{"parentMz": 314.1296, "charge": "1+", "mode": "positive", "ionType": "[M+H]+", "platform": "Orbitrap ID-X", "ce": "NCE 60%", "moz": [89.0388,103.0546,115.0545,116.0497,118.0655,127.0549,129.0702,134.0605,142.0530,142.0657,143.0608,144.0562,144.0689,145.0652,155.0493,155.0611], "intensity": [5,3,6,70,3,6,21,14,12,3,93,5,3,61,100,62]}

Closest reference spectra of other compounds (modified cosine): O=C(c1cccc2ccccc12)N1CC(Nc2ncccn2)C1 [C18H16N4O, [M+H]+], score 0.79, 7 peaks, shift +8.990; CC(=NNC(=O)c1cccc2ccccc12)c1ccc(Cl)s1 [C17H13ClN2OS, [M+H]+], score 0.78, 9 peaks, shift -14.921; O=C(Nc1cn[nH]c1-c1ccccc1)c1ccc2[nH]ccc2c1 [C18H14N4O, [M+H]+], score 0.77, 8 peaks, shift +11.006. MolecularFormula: C20H15N3O. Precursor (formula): C20H16N3O+. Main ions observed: 155.0493 C11H7O+, 143.0608 C9H7N2+, 142.0530 C9H6N2+, 129.0702 C10H9+, 116.0497 C8H6N+. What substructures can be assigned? amide, benzene ring, indole. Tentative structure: O=C(NN=Cc1c[nH]c2ccccc12)c1cccc2ccccc12.
